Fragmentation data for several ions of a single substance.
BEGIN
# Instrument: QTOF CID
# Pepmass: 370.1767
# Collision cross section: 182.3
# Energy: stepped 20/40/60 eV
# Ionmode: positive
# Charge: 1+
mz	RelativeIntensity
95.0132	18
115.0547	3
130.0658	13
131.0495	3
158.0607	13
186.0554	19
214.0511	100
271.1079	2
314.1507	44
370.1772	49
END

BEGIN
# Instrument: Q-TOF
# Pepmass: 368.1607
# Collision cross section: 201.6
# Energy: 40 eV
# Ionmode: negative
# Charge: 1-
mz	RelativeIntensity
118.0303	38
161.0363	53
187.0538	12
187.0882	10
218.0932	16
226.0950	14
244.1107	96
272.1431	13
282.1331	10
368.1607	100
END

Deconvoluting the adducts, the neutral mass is 369.1694 from 370.1767 as [M+H]+; 369.1680 from 368.1607 as [M-H]-.
FORMULA: C20H23N3O4
FRAGMENTS: from the [M-H]- precursor, 244.1107 C13H14N3O2-, 187.0882 C11H11N2O-, 161.0363 C8H5N2O2-, 118.0303 C7H4NO-
SMILES: CCC(=O)N1CCCN(C(=O)c2cccc(NC(=O)c3ccco3)c2)CC1
